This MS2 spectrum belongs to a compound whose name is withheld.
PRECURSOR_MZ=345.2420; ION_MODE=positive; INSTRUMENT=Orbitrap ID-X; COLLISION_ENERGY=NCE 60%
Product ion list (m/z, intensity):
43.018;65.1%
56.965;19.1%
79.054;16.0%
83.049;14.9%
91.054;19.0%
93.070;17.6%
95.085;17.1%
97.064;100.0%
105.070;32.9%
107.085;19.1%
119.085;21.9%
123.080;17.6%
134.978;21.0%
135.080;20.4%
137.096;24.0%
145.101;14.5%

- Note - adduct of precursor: [M+H]+
- Empirical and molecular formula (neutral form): C22H32O3
- Substructures: ketone; alcohol; steroid-type tetracycle
- Assigned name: medrysone
- Annotation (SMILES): O=C1C=C2C(C)CC3C(C(O)CC4(C)C(C(C)=O)CCC34)C2(C)CC1
